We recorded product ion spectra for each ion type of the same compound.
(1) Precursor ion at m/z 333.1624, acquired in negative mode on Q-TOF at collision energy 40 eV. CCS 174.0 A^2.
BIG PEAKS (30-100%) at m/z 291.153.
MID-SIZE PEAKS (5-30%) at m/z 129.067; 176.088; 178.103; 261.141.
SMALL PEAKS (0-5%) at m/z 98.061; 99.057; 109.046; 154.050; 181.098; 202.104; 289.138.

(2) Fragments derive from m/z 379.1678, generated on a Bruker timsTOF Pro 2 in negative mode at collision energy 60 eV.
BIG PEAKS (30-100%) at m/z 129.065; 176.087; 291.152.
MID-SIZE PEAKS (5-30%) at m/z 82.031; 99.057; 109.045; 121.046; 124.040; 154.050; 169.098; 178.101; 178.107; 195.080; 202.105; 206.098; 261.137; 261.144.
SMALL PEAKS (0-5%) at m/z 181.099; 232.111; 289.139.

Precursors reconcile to 334.1697 from 333.1624 as [M-H]-, 334.1696 from 379.1678 as [M+HCOO]-.
{"formula": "C18H23FN2O3", "fragments": "from the [M+HCOO]- precursor, 291.152 C16H20FN2O2-, 176.087 C11H11FN-, 154.050 C7H8NO3-, 129.065 C5H9N2O2-, 109.045 C7H6F-", "smiles": "CC(=O)N1CCOCC1C(=O)NC1CCCC1c1ccc(F)cc1"}
